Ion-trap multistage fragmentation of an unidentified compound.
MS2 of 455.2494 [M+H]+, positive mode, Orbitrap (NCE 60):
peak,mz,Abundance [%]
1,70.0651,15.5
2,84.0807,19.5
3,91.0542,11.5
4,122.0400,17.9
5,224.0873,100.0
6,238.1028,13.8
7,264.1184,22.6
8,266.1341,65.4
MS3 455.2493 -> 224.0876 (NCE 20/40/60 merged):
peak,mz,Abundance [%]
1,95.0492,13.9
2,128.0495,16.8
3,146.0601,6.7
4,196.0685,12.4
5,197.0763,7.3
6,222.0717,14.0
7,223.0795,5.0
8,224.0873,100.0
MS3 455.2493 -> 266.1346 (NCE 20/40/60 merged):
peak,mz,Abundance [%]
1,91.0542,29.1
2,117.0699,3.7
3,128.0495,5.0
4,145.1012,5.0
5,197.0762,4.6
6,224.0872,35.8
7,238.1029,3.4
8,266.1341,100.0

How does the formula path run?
C30H32FN2O+ -(C15H21NO)-> C15H11FN+
C30H32FN2O+ -(C12H15NO)-> C18H17FN+
- Assigned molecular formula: C30H31FN2O
- What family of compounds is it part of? Pyrroles / Substituted pyrroles
- Structure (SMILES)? Fc1ccc(-n2cc(CCCCN3CCC4(CC3)OCc3ccccc34)c3ccccc32)cc1
- Name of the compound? Siramesine
